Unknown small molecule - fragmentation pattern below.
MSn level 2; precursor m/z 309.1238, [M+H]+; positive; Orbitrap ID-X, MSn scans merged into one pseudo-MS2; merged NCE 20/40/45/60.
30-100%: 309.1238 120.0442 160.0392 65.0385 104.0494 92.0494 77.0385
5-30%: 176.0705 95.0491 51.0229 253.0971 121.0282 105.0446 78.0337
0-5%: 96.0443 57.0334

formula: C18H16N2O3
smiles: CCC(=O)Nc1ccc(-c2nc3c(C)cccc3c(=O)o2)cc1
